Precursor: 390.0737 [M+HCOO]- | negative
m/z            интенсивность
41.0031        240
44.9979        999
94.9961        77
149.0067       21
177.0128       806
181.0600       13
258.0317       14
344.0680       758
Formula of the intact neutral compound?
C14H14F3N3O2S
Identify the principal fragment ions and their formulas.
344.0680 C14H13F3N3O2S-; 177.0128 C8H5N2OS-; 41.0031 C2HO-
Write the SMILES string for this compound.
CC(Cn1nc(-c2cccs2)ccc1=O)C(=O)NCC(F)(F)F
Instrument:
Orbitrap ID-X, MSn scans merged into one pseudo-MS2
CE:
merged NCE 15/20/40/60
